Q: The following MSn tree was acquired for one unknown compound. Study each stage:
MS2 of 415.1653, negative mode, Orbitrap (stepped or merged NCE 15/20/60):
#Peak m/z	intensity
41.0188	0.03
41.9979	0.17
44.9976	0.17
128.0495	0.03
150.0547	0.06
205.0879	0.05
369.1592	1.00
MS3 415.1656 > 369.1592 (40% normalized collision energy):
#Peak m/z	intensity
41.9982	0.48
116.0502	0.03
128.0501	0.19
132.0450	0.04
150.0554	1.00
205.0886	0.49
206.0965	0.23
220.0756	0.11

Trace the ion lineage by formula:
C25H23N2O4- -(CH2O2)-> C24H21N2O2-
{"adduct": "[M+HCOO]-", "formula": "C24H22N2O2", "class": "Organoheterocyclic compounds / Indoles and derivatives", "smiles": "c1cccc2[nH]cc(C(CNC(=O)c3ccc(OC)cc3)c3ccccc3)c12"}
